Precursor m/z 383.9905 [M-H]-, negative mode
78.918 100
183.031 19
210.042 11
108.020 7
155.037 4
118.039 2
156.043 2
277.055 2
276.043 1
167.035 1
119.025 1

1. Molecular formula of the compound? C16H9BrFN5O
2. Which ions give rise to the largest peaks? 210.042 C10H4N5O-; 183.031 C9H3N4O-; 155.037 C8H3N4-; 108.020 C4H2N3O-; 78.918 Br-
3. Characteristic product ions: 78.918 = bromide
4. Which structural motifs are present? amide; nitrile; benzene ring; pyridine; pyrazole; aryl fluoride; aryl bromide
5. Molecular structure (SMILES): N#Cc1cccnc1-n1cc(NC(=O)c2ccc(F)cc2Br)cn1
6. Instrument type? Bruker timsTOF Pro 2
7. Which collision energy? 40 eV
8. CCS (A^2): 182.0
